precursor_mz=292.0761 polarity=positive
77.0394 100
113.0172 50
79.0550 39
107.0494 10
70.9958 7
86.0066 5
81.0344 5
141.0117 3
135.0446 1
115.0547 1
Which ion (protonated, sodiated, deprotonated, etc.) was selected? [M+H]+. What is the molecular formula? C13H13N3O3S. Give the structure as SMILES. NC(=O)Cc1csc(NC(=O)C2CC2c2ccco2)n1. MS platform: Bruker timsTOF Pro 2. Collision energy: 60 eV. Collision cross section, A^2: 171.2.
